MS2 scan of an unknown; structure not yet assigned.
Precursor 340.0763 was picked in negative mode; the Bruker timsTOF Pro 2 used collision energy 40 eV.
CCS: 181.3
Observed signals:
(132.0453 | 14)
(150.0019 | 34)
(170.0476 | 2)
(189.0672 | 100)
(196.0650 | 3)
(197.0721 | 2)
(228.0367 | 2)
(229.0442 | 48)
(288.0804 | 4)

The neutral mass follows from [M-H]- as 340.0763 + 1.0073 = 341.0836 Da.
Of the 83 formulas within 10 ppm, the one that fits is C17H15N3O3S (+0.5 ppm, RDBE 12).
Diagnostic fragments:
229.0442 C12H9N2OS-, loss of C5H5NO2
189.0672 C10H9N2O2-, loss of C7H5NOS
150.0019 C7H4NOS-, loss of C10H10N2O2
132.0453 C8H6NO-, loss of C9H8N2O2S
Give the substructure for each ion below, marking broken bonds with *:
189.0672 *C(=O)Nc1ccc(C)cc1C(=O)NC
150.0019 *c1csc(-c2ccoc2)n1
Candidate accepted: CNC(=O)c1cc(C)ccc1NC(=O)c1csc(-c2ccoc2)n1, C17H15N3O3S.
